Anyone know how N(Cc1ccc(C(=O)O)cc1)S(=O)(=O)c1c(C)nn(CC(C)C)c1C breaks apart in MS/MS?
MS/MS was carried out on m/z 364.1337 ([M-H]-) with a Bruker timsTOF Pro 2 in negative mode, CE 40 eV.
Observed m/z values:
mz,intensity
95.0617,86
151.1243,338
215.0868,128
230.0975,999
264.0829,80
320.1458,129
CCS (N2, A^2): 182.6
